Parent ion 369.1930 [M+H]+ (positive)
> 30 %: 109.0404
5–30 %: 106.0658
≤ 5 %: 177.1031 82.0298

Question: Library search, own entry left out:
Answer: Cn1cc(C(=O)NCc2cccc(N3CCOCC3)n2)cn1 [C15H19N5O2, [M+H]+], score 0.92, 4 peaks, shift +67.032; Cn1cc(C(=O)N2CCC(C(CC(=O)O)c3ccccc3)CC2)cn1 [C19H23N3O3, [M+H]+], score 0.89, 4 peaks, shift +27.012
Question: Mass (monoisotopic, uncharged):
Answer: 368.1848
Question: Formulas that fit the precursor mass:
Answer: C15H27F3N4OS (-0.1 ppm), C20H24N4O3 (+2.4 ppm), C14H25N8O2P (+5.2 ppm); 58 CHNOPSFCl formulas within 10 ppm
Question: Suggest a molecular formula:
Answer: C20H24N4O3
Question: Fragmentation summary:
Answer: 177.1031 C10H13N2O+; 109.0404 C5H5N2O+; 106.0658 C7H8N+
Question: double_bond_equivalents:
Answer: 11
Question: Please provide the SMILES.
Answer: C1CCCC1n1ncc(C(=O)Nc2ccc(CN3CCOC3=O)cc2)c1C
Question: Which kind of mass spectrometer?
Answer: Bruker timsTOF Pro 2
Question: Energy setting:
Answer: 60 eV
Question: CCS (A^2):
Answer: 184.4
